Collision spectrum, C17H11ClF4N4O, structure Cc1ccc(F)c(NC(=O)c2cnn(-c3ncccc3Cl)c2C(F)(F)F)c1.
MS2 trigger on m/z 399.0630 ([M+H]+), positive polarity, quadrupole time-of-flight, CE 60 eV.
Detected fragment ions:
<pre>
76.0194 9
83.0304 27
109.0459 32
111.9959 100
179.0014 16
196.0081 6
253.9932 10
359.0522 7
</pre>
